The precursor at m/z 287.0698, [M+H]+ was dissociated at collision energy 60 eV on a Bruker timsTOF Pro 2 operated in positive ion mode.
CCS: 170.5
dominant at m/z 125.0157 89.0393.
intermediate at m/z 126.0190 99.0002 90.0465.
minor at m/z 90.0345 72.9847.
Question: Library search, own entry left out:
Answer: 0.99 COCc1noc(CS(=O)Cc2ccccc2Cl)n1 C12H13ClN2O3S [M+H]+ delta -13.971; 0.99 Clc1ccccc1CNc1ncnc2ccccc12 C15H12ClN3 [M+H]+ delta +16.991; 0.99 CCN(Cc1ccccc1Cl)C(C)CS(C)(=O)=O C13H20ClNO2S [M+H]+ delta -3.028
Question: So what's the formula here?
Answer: C14H11ClN4O
Question: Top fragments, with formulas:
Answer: 125.0157 C7H6Cl+; 89.0393 C7H5+
Question: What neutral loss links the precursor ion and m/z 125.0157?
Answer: C7H6N4O
Question: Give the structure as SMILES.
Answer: O=C(NCc1ccc(Cl)cc1)c1cccc2nn[nH]c12
